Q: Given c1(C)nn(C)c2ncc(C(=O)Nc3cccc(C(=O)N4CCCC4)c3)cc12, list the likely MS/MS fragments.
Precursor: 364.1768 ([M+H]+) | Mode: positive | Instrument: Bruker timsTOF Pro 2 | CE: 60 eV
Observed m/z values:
92.0499   0.03 "C6H6N+"
105.0456   0.05 "C6H5N2+"
118.0409   0.02
118.0533   0.02 "C7H6N2+"
119.0611   0.10 "C7H7N2+"
131.0484   0.02 "C9H7O+"
146.0719   0.50 "C8H8N3+"
174.0668   1.00 "C9H8N3O+"
Ion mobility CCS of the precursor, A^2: 199.3
